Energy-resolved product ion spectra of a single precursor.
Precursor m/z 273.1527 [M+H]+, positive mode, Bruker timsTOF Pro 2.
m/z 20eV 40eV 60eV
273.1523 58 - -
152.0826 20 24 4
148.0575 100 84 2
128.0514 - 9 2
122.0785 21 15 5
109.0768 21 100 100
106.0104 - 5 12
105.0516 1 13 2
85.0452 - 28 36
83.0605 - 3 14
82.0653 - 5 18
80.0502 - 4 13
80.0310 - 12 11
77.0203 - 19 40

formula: C12H18F2N4O
smiles: Cn1cc(CCNC(=O)N2CCCC2C(F)F)cn1
